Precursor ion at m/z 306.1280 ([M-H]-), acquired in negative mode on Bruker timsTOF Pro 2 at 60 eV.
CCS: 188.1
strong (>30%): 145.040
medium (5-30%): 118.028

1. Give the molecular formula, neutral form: C15H21N3O2S
2. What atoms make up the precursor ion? C15H20N3O2S-
3. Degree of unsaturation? 7
4. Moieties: alcohol; methoxy; benzene ring
5. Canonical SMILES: COc1ccc(C(CCO)Nc2nc(C(C)C)ns2)cc1
